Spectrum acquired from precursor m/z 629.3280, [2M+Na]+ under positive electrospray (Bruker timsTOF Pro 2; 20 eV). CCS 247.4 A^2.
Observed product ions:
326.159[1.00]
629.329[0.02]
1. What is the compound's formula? C15H21N5O2
